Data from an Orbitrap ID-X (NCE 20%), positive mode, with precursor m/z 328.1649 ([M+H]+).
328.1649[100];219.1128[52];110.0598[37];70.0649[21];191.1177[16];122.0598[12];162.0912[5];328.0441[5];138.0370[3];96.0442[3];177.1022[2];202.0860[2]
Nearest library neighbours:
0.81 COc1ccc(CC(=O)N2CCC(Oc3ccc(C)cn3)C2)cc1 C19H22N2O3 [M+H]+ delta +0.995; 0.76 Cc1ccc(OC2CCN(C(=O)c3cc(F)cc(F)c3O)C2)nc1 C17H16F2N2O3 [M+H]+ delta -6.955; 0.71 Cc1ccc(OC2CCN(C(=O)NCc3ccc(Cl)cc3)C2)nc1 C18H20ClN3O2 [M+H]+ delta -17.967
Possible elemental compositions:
C13H22ClN7O (+0.6 ppm), C13H21F4N3O2 (+1.9 ppm), C18H21N3O3 (-2.0 ppm); 18 CHNOPSFCl formulas within 5 ppm
Neutral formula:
C18H21N3O3
Translate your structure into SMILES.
c1(OC2CCN(C(=O)c3noc4c3CCCC4)C2)ccc(C)cn1
